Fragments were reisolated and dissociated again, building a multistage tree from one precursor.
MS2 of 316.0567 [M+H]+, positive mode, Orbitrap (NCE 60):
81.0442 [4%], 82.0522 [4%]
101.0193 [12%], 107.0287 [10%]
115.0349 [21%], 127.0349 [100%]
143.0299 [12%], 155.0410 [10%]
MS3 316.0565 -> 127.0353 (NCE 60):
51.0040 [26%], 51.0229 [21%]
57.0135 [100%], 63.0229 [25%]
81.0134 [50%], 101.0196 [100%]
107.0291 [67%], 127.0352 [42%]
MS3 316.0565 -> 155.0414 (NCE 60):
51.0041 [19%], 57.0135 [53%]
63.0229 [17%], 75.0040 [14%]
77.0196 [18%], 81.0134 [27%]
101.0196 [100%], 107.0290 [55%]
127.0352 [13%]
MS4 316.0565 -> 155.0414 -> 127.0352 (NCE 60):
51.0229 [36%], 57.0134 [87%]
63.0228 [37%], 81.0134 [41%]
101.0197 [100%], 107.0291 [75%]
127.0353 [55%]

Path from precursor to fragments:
C12H12F2N3O3S+ -(C5H7N3O3S)-> C7H5F2+
1. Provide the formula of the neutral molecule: C12H11F2N3O3S
2. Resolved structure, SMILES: Cc1cc(F)c(S(=O)(=O)Nc2nnc(C3CC3)o2)cc1F
